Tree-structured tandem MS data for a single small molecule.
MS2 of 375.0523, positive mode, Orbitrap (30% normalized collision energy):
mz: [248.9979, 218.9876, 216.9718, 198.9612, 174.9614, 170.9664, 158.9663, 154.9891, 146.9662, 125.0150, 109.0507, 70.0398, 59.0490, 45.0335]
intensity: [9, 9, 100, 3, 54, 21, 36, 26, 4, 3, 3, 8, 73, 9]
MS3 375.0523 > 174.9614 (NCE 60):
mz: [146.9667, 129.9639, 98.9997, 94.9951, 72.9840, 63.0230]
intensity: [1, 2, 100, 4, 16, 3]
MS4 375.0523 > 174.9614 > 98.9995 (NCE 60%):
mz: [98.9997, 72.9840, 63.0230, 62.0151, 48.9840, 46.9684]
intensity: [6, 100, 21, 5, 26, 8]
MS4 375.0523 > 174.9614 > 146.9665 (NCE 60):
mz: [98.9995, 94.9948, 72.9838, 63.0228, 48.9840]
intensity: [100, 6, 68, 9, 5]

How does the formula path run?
C13H16ClN4O5S+ -(C7H12N4O3)-> C6H4ClO2S+ -(CO2S)-> C5H4Cl+
C13H16ClN4O5S+ -(C7H12N4O3)-> C6H4ClO2S+ -(CO)-> C5H4ClOS+
adduct	[M+H]+
formula	C13H15ClN4O5S
smiles	COCCOc1ccc(Cl)cc1S(=O)(=O)NC(=O)Cn1cncn1
